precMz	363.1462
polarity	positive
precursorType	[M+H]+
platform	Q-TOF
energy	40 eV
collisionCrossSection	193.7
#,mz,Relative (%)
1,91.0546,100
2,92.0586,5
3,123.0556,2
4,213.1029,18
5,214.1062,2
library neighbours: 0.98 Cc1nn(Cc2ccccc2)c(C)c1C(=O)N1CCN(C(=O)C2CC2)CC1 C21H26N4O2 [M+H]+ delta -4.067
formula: C20H18N4O3
groups: amide, benzene ring, pyrazole
smiles: [nH]1c(=O)oc2ccc(NC(=O)c3cnn(Cc4ccccc4)c3CC)cc12
